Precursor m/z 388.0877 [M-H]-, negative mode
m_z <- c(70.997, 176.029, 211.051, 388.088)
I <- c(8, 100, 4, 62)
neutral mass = 389.0946
candidate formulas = C20H15N5O2S (+0.8 ppm), C10H18F6N3O4P (+2.7 ppm), C27H16ClN (-5.5 ppm); 153 CHNOPSFCl formulas within 10 ppm
formula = C20H15N5O2S
fragments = 211.051 C12H7N2O2-, 176.029 C8H6N3S-
smiles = Cc1nc(-c2ncccn2)sc1C(=O)Nc1ccc(Oc2cccnc2)cc1
instrument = Bruker timsTOF Pro 2
collision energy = 20 eV
ccs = 204.0
